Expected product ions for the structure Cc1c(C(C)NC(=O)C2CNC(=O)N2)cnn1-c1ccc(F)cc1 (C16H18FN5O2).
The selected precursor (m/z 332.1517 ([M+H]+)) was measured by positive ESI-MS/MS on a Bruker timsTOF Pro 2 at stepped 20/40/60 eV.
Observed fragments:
# abundant
203.098 [C12H12FN2+]
# less abundant
95.029 [C6H4F+] 136.056 177.083 [C10H10FN2+]
# low abundance
135.051 161.063 162.070 176.087 187.067 [C11H8FN2+] 188.074 [C11H9FN2+] 332.152 [C16H19FN5O2+]
